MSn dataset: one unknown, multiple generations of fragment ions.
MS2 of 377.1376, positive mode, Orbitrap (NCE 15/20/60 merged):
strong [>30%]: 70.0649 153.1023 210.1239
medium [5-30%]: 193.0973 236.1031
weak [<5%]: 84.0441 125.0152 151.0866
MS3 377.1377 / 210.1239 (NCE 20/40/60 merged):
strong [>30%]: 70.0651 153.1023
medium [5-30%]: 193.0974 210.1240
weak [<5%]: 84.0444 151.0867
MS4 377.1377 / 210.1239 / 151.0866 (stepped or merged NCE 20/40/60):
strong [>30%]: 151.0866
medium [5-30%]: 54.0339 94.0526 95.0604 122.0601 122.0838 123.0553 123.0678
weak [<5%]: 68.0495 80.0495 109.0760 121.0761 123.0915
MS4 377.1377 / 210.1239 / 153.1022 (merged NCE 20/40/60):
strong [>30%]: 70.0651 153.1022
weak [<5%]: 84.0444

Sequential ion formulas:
C18H22ClN4O3+, minus C8H6ClNO gives C10H16N3O2+, minus C2H5NO gives C8H11N2O+
C18H22ClN4O3+, minus C8H6ClNO gives C10H16N3O2+, minus C2H3NO gives C8H13N2O+
{"adduct": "[M+H]+", "formula": "C18H21ClN4O3", "smiles": "Cc1cc(C2CCCN2C(=O)CNC(=O)NCc2ccc(Cl)cc2)no1"}
